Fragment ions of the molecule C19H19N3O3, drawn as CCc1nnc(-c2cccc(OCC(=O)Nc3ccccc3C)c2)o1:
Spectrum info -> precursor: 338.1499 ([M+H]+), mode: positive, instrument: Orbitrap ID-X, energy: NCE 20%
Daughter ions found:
|| mass || rel. int. ||
|| 338.1493 || 100 ||
|| 120.0806 || 34 ||
|| 191.0812 || 25 ||
|| 203.0813 || 9 ||
|| 175.0865 || 4 ||
|| 231.0763 || 4 ||
